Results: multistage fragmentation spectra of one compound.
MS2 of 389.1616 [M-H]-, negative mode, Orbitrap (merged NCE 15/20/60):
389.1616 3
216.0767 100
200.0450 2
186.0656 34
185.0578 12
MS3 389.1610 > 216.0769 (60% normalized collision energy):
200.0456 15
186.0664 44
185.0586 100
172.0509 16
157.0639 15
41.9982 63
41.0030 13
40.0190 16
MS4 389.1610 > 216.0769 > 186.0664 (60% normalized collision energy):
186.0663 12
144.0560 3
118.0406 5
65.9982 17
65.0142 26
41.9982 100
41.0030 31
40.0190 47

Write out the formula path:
C22H21N4O3- -(C11H11NO)-> C11H10N3O2- -(CH2O)-> C10H8N3O-
- Which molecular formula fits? C22H22N4O3
- Structure, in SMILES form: COCc1cc(=O)n(CC(=O)Nc2ccc3c(c2)CCC3)c(-c2ccncc2)n1
